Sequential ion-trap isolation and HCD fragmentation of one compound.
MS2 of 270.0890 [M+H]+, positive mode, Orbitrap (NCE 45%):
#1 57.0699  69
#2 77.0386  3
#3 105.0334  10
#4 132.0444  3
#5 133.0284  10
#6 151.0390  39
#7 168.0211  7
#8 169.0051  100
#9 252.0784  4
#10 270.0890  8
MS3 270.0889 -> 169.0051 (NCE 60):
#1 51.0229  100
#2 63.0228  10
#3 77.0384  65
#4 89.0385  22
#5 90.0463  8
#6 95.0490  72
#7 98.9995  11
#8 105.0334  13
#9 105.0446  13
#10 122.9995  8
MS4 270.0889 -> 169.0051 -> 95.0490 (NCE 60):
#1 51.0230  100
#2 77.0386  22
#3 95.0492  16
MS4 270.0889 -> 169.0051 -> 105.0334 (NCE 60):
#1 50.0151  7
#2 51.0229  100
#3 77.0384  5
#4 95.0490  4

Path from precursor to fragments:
C13H17ClNO3+ -(C5H11NO)-> C8H6ClO2+ -(CHClO)-> C7H5O+
Q: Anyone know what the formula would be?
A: C13H16ClNO3
Q: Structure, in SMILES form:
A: CC(C)(C)C(=O)NCc1ccc(Cl)c(C(=O)O)c1
